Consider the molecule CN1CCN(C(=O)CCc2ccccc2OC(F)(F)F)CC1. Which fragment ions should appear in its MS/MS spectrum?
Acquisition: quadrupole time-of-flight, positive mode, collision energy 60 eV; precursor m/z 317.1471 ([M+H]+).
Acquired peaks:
70.0652	5
77.0385	62
83.0289	15
97.0447	2
99.0919	16
101.1074	59
102.0464	6
103.0545	100
109.0450	78
123.0605	7
149.0395	5
175.0372	4
189.0514	3
CCS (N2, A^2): 165.0
